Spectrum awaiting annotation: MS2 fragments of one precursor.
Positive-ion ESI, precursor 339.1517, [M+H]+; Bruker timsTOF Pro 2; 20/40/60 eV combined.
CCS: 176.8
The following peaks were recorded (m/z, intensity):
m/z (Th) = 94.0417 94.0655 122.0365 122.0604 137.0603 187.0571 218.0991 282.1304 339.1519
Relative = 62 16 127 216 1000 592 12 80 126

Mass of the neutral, [M+H]+ basis: 339.1517 - 1.0073 = 338.1444 Da
52 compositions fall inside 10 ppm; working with C17H20F2N2O3 (+0.7 ppm; RDBE 8).
Assign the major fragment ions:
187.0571 C9H9F2O2+, loss of C8H12N2O
122.0604 C7H8NO+, loss of C10H13F2NO2
122.0365 C7H6O2+, loss of C10H15F2N2O
94.0417 C6H6O+, loss of C11H15F2N2O2
Output: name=N-{[4-(difluoromethoxy)-3-methoxyphenyl]methyl}-N,3,5-trimethyl-1H-pyrrole-2-carboxamide; formula=C17H20F2N2O3; smiles=COc1cc(CN(C)C(=O)c2[nH]c(C)cc2C)ccc1OC(F)F
